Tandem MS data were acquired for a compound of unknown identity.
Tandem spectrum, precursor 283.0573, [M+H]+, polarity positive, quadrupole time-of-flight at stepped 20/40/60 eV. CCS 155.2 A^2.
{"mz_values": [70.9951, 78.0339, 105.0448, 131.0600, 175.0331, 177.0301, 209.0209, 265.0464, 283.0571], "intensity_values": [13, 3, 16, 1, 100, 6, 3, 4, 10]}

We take [M+H]+, so the intact neutral weighs 283.0573 - 1.0073 = 282.0500 Da.
Accurate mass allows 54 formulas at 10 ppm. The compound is C12H14N2O2S2 (+1.3 ppm, 7 rings plus double bonds).
Assign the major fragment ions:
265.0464 C12H13N2OS2+, loss of water (H2O)
209.0209 C9H9N2S2+, loss of C3H6O2
175.0331 C9H7N2S+, loss of C3H8O2S
70.9951 C3H3S+, loss of C9H12N2O2S
Observed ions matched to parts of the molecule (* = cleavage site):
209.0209 *SCc1csc(-c2ccccn2)n1
175.0331 *Cc1csc(-c2ccccn2)n1
So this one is 3-({[2-(pyridin-2-yl)-1,3-thiazol-4-yl]methyl}sulfanyl)propane-1,2-diol, C12H14N2O2S2, with SMILES OCC(O)CSCc1csc(-c2ccccn2)n1.
